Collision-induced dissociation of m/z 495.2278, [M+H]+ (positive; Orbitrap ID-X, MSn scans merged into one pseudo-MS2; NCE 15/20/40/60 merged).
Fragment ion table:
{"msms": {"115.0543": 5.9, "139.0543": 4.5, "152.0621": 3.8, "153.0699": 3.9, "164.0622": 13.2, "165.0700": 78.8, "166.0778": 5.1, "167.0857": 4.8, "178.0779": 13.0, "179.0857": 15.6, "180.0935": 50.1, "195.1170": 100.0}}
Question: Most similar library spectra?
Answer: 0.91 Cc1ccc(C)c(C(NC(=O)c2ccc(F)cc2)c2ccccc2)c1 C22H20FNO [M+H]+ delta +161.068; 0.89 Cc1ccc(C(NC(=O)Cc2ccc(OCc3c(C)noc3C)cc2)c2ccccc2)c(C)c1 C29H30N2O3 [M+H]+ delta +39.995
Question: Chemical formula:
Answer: C31H30N2O4
Question: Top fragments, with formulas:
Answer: 195.1170 C15H15+, 180.0935 C14H12+, 179.0857 C14H11+
Question: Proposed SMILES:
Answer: Cc1ccc(C(NC(=O)Cc2ccc3oc(C(O)c4c(C)noc4C)cc3c2)c2ccccc2)c(C)c1
